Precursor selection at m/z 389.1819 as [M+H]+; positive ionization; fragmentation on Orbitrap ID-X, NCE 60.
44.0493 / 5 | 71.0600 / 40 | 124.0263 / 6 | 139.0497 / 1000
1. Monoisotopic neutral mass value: 388.1747
2. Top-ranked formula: C19H24N4O5
3. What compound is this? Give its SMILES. CCCCOC(=O)c1ccc(NC(=O)CNC(=O)c2cn(C)nc2OC)cc1
